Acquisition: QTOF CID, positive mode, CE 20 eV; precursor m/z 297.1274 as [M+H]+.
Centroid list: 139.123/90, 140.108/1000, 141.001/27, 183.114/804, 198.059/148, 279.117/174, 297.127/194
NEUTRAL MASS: 296.1195
NEUTRAL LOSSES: H2O (water) to 279.117
FORMULA: C14H20N2O3S
SMILES: CSc1ccc(C(=O)NCC(C)N2CCCCC2=O)o1
